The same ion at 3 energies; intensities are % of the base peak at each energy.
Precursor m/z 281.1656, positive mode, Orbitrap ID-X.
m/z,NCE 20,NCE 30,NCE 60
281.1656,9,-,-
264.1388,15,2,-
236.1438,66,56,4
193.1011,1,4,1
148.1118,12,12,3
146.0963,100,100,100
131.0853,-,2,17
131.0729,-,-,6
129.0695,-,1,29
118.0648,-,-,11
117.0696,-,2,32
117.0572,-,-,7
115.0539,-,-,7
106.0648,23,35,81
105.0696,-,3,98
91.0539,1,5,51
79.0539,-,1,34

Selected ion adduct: [M+H]+
Peak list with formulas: 264.1388 C18H18NO+, 236.1438 C17H18N+, 148.1118 C10H14N+, 146.0963 C10H12N+, 131.0853 C10H11+, 129.0695 C10H9+, 118.0648 C8H8N+, 117.0696 C9H9+
Composition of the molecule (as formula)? C18H20N2O
In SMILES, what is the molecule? NC(C(=O)N1CCCc2ccccc2C1)c1ccccc1
